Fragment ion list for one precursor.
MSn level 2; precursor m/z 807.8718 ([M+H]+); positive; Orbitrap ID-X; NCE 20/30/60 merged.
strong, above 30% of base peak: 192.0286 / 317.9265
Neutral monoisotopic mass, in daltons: 806.8647
Annotated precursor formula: C18H25I3N3O9+
What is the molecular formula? C18H24I3N3O9
Total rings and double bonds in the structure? 7
Chemotaxonomic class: Benzene and substituted derivatives / Benzoic acids and derivatives
What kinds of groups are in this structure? amide, alcohol, benzene ring
Can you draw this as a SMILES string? C(O)C(O)CNC(=O)c1c(I)c(C(=O)NCC(O)CO)c(I)c(N(CCO)C(=O)CO)c1I
What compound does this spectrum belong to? ioversol
